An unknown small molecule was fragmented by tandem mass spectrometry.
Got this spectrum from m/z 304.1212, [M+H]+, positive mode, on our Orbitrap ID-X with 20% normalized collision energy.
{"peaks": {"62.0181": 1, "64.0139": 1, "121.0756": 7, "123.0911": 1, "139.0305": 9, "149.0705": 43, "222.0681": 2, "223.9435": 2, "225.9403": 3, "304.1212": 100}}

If [M+H]+ is correct, the neutral compound is 304.1212 - 1.0073 = 303.1139 Da.
Accurate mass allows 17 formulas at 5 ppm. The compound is C16H18ClN3O (+0.3 ppm, 9 rings plus double bonds).
Formulas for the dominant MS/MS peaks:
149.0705 C8H9N2O+, loss of C8H10ClN
139.0305 C8H8Cl+, loss of C8H11N3O
121.0756 C7H9N2+, loss of C9H10ClNO
Substructures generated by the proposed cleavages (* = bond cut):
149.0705 *C(=O)C1CC1c1cnn(C)c1
139.0305 *CCc1ccc(Cl)cc1
121.0756 *C1CC1c1cnn(C)c1
Solution: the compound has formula C16H18ClN3O and SMILES Cn1cc(C2CC2C(=O)NCCc2ccc(Cl)cc2)cn1.
